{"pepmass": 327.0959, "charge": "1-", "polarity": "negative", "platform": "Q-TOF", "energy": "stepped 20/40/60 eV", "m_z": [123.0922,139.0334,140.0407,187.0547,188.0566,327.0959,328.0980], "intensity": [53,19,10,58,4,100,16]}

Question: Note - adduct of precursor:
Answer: [M-H]-
Question: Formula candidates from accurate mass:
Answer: C19H18FO2P (+1.0 ppm), C13H20N4O2S2 (+1.2 ppm), C9H16N10S2 (+9.4 ppm), C23H14F2 (-9.7 ppm); 72 CHNOPSFCl formulas within 10 ppm
Question: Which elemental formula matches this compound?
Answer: C13H20N4O2S2
Question: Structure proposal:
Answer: CCc1nc(NS(=O)(=O)c2cn(CC(C)C)cn2)sc1C
